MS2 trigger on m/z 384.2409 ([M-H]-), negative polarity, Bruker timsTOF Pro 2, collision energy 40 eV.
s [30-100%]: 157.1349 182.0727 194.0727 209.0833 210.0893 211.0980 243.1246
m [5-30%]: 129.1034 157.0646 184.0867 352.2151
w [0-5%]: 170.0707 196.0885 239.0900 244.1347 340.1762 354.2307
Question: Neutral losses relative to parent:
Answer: CH4O (methanol) to 352.2151
Question: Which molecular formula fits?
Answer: C21H31N5O2
Question: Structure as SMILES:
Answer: CCC(C(=O)N1CC(OC)CC1c1nc(-c2cccnc2)c[nH]1)N(CC)CC
Question: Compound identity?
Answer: 2-(diethylamino)-1-{4-methoxy-2-[4-(pyridin-3-yl)-1H-imidazol-2-yl]pyrrolidin-1-yl}butan-1-one
